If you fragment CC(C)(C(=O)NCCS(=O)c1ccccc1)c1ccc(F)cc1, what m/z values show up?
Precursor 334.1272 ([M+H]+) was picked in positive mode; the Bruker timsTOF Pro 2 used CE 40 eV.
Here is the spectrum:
major, 30-100%	137.077 [C9H10F+],208.114 [C12H15FNO+]
moderate, 5-30%	72.046 [C3H6NO+],109.046 [C7H6F+],112.076 [C6H10NO+],193.091 [C11H12FNO+]
Collision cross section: 177.8
